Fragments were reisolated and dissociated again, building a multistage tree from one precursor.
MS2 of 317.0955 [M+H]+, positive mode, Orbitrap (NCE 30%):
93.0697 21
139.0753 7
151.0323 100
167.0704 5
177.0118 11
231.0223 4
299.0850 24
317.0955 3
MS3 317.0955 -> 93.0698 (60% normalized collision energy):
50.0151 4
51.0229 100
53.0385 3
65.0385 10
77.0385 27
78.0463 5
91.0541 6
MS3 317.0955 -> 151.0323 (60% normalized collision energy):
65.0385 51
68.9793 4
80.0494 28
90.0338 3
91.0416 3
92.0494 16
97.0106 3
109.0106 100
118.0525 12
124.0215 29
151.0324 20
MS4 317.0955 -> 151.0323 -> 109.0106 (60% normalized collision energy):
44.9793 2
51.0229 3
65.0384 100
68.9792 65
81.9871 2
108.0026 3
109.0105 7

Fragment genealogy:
C16H17N2O3S+ -(C9H8N2O3S)-> C7H9+
C16H17N2O3S+ -(C9H10O3)-> C7H7N2S+ -(CH2N2)-> C6H5S+
1. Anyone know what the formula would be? C16H16N2O3S
2. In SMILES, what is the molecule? CC1=CCC(C(=O)O)C(C(=O)Nc2nc3ccccc3s2)C1
3. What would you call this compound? 6-[(1,3-benzothiazol-2-ylamino)carbonyl]-4-methyl-3-cyclohexene-1-carboxylic acid
